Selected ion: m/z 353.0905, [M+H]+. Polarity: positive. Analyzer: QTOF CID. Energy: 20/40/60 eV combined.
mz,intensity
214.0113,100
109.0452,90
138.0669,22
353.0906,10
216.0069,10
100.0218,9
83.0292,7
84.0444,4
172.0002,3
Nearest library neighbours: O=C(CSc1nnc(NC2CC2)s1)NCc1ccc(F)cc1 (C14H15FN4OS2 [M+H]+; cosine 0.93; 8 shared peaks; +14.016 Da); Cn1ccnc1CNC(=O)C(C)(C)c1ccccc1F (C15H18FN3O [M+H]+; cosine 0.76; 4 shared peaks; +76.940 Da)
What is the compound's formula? C15H17FN4OS2
Structural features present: amide; thioether; benzene ring; aryl fluoride
Write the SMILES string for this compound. N(C)(Cc1ccc(F)cc1)C(=O)CSc1nnc(NCC=C)s1
